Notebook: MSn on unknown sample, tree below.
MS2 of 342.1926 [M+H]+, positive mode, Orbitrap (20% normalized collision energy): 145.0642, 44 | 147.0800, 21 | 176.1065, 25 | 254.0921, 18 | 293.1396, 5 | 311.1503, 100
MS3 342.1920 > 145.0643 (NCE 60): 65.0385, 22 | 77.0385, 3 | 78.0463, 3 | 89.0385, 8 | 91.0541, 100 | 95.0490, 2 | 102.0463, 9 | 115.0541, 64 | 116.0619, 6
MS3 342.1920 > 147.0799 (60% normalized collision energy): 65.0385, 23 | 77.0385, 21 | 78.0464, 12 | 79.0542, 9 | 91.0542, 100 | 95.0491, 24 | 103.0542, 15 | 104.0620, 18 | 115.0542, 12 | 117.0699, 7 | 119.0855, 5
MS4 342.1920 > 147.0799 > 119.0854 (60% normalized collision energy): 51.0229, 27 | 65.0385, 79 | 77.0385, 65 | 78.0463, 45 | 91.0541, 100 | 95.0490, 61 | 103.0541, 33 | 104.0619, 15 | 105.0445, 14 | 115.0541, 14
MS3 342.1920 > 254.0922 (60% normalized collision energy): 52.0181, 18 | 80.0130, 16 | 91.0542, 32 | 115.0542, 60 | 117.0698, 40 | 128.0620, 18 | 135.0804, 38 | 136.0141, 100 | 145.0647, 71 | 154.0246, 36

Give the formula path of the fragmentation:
C18H24N5O2+ -(C8H15N5O)-> C10H9O+
C18H24N5O2+ -(C8H13N5O)-> C10H11O+ -(CO)-> C9H11+
C18H24N5O2+ -(C4H12N2)-> C14H12N3O2+
formula: C18H23N5O2
smiles: CNCc1c(C)cc(C(=O)Nc2cn[nH]c2C(=O)NC2CC2)cc1C
